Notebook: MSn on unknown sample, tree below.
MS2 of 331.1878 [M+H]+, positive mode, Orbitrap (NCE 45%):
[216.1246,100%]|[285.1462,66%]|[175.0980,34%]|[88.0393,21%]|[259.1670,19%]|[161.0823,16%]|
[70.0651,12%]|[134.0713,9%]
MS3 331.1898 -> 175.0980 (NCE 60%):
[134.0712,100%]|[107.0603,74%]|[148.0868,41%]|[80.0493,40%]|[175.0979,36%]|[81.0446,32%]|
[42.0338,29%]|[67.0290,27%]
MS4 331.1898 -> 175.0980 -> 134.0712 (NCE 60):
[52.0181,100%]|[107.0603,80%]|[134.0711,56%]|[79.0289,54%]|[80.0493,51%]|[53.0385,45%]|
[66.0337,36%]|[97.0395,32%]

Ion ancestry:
C16H23N6O2+ -(C7H12N2O2)-> C9H11N4+ -(C2H3N)-> C7H8N3+
Question: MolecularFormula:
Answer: C16H22N6O2
Question: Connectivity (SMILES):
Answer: CCOC(=O)N1CCN(c2nccnc2-n2nc(C)cc2C)CC1
